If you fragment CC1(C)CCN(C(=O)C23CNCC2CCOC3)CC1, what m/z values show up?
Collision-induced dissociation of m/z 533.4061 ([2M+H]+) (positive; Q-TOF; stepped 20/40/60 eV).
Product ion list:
267.2077 = 100, 154.0868 = 8, 126.0924 = 6
CCS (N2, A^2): 241.9
